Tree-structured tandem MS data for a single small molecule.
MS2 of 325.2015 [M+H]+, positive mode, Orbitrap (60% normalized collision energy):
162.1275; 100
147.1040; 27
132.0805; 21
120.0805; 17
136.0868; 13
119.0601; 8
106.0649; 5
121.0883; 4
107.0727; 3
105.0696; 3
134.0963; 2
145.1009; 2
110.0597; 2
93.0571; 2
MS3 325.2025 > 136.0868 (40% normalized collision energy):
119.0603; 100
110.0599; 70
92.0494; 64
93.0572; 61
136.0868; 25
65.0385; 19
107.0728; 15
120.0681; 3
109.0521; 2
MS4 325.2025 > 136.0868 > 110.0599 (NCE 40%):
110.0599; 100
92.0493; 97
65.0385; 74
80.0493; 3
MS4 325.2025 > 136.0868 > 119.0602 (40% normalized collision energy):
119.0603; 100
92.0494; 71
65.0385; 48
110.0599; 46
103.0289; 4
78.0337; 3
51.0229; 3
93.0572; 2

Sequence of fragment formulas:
C19H25N4O+ -(C12H15NO)-> C7H10N3+ -(H3N)-> C7H7N2+
Q: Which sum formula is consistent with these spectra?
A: C19H24N4O
Q: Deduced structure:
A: CCC(Nc1ccc(C)cc1C)C(=O)NN=Cc1cccc(C)n1
